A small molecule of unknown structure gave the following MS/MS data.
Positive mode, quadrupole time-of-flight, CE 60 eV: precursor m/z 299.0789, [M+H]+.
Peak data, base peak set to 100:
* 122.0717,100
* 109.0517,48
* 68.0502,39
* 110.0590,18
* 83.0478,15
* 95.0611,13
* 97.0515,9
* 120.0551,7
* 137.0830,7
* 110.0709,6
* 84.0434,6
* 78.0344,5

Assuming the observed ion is [M+H]+, M is 299.0789 - 1.0073 = 298.0716 Da.
Formula: C9H13F3N4O2S, +1.7 ppm, RDBE 4 (one of 53 candidates at 10 ppm).
Product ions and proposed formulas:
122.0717 C6H8N3+, loss of C3H6F3NO2S
120.0551 C6H6N3+, loss of C3H8F3NO2S
110.0709 C5H8N3+, loss of C4H6F3NO2S
68.0502 C4H6N+, loss of C5H8F3N3O2S
The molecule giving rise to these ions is O=S(=O)(NC1CCCn2ncnc21)C(C)C(F)(F)F (C9H13F3N4O2S).
